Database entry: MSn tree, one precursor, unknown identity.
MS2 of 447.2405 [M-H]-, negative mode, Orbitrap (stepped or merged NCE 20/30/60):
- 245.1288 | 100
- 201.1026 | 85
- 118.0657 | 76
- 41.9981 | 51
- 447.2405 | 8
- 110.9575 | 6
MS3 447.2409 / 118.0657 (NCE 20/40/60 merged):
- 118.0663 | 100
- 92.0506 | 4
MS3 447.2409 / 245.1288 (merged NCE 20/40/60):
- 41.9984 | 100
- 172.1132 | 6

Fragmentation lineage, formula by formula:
C26H31N4O3-, minus C18H23N3O3 gives C8H8N-
C26H31N4O3-, minus C12H14N2O gives C14H17N2O2-
{"formula": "C26H32N4O3", "smiles": "CC(NC(=O)N1CC(c2ccccc2)C2COCCC21)c1ccc(NC(=O)NC2CC2)cc1"}
